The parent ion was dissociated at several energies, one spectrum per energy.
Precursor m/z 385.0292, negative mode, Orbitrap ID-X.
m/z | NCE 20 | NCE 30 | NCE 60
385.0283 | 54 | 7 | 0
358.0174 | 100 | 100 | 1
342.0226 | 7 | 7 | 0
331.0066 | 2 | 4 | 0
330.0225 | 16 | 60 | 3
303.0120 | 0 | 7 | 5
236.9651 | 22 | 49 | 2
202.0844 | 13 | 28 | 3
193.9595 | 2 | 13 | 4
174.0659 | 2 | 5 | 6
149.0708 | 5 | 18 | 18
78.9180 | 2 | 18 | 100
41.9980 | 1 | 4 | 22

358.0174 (C16H13BrN3O2-) dominates at low energy and 78.9180 (Br-) at high energy.
Q: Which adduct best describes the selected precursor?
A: [M-H]-
Q: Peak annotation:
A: 358.0174 C16H13BrN3O2-, 202.0844 C10H10N4O-, 78.9180 Br-, 41.9980 CNO-
Q: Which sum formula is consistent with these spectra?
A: C17H15BrN4O2
Q: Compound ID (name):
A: 4-[2-(4-bromophenyl)-2-oxoethyl]-5,6,7,8-tetrahydro[1,2,4]triazolo[5,1-b]quinazolin-9(4H)-one
Q: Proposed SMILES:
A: O=C(Cn1c2c(c(=O)n3ncnc13)CCCC2)c1ccc(Br)cc1
